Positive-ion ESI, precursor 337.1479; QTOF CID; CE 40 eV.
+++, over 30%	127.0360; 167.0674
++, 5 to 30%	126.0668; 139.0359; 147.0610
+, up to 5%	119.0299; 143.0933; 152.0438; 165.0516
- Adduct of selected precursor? [M+H]+
- what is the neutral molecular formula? C16H18F2N4O2
- Identify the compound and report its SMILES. O=C(NCCCc1nc(=O)[nH][nH]1)C1(c2ccc(F)cc2F)CCC1
